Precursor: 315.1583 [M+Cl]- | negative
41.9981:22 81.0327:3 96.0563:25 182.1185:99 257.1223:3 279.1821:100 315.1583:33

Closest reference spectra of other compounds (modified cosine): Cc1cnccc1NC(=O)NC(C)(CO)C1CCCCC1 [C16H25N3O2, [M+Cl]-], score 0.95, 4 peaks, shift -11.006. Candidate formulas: C9H25ClN8 (-0.6 ppm), C13H28O6 (+1.1 ppm), C14H24N4O2 (-3.7 ppm). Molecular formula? C14H24N4O2. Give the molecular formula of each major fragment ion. 279.1821 C14H23N4O2-; 182.1185 C10H16NO2-; 96.0563 C4H6N3-. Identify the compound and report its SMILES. Cn1nccc1NC(=O)NC(C)(CO)C1CCCCC1. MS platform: Orbitrap ID-X. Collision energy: stepped or merged NCE 20/30/60.
